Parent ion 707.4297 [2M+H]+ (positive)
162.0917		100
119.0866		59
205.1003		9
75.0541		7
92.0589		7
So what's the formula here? C21H27N3O2. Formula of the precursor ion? C42H55N6O4+. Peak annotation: 162.0917 C10H12NO+; 119.0866 C9H11+; 75.0541 C2H7N2O+. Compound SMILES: CC(=O)Nc1cccc(C(C)NC(=O)N(C)C(C)c2ccc(C)cc2)c1. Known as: N-{3-[1-({methyl[1-(4-methylphenyl)ethyl]carbamoyl}amino)ethyl]phenyl}acetamide. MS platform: Bruker timsTOF Pro 2. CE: 60 eV.
